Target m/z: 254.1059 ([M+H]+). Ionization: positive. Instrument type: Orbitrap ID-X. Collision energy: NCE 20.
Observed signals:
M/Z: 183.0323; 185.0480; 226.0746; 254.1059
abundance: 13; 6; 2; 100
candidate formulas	C7H13F2N5O3 (-0.1 ppm), C12H16ClN3O (+1.7 ppm), C11H16N3O2P (+2.4 ppm), C10H15N5OS (-4.4 ppm); 9 CHNOPSFCl formulas within 5 ppm
formula	C12H16ClN3O
precursor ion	C12H17ClN3O+
fragments	185.0480 C8H10ClN2O+; 183.0323 C8H8ClN2O+
smiles	CCNc1ncc(C(=O)N2CCCC2)cc1Cl
